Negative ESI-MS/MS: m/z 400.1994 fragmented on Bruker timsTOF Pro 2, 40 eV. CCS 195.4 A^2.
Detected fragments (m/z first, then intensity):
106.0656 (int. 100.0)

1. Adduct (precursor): [M+HCOO]-
2. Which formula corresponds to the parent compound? C19H25N5O2
3. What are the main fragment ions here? 106.0656 C7H8N-
4. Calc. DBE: 10
5. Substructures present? amide; lactam; pyridine; imidazole
6. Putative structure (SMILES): Cc1ccc(CC(=O)NCC2CCC(=O)N(C)C2c2nccn2C)cn1
